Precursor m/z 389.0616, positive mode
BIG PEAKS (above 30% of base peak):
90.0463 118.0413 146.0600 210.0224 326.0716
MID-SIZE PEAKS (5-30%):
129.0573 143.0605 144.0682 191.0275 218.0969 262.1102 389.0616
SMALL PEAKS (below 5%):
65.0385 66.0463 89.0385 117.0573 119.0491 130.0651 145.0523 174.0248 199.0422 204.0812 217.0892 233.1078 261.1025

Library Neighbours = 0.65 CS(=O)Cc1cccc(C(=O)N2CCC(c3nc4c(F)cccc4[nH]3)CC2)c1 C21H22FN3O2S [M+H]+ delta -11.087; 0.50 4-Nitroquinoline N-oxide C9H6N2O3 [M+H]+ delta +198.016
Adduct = [M+H]+
Neutral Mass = 388.0551
Formula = C18H16N2O4S2
Precursor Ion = C18H17N2O4S2+
Fragments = 326.0716 C17H14N2O3S+; 191.0275 C9H7N2OS+; 130.0651 C9H8N+; 129.0573 C9H7N+; 118.0413 C8H6O+; 90.0463 C7H6+
Smiles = C[S+]([O-])Cc1cccc(C(=O)NS(=O)(=O)c2cccc3ncccc23)c1
Instrument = Orbitrap ID-X
Collision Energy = stepped or merged NCE 15/20/60
